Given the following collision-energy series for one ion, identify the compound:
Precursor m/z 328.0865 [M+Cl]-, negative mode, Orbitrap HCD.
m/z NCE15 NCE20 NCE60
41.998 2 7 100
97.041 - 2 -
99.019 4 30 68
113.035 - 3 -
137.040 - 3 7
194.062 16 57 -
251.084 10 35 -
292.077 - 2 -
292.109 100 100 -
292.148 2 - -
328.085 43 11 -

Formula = C14H16FN3O3
Smiles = Cc1nocc1NC(=O)NCC(C)(O)c1ccc(F)cc1
